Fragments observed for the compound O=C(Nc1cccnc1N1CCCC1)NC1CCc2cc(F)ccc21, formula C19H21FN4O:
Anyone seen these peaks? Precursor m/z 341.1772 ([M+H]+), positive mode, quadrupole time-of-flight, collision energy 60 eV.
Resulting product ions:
W (≤ 5 %): 188.082 [C10H10N3O+] | M (5–30 %): 93.045 [C5H5N2+], 120.056 [C6H6N3+], 122.072, 136.051 [C6H6N3O+], 162.103 [C9H12N3+], 164.119 [C9H14N3+] | S (> 30 %): 109.045 [C7H6F+], 115.055 [C9H7+], 133.045 [C9H6F+], 135.061 [C9H8F+], 148.051 [C7H6N3O+]
Collision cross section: 183.6
